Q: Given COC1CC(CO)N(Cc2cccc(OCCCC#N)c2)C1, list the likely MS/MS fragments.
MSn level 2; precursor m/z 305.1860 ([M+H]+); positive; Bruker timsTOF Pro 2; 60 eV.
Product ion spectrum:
strong (>30%): 118.066 [C8H8N+] 133.053 [C8H7NO+] 91.054 [C7H7+] 77.039 [C6H5+] 115.055 [C9H7+] 128.062 [C10H8+] 107.050 [C7H7O+] 146.060 [C9H8NO+] 159.069 [C10H9NO+]
medium (5-30%): 127.055 [C10H7+] 117.070 [C9H9+] 105.058 [C7H7N+] 117.058 [C8H7N+] 104.050 [C7H6N+] 130.066 [C9H8N+]
Collision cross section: 166.9
